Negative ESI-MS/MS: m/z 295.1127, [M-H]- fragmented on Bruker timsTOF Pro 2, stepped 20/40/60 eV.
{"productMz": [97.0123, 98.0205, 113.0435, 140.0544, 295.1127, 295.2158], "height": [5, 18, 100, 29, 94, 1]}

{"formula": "C14H20N2O3S", "precursor_ion": "C14H19N2O3S-", "smiles": "CC(C)(C)c1ncsc1C(=O)N1CCC(C(=O)O)CC1"}
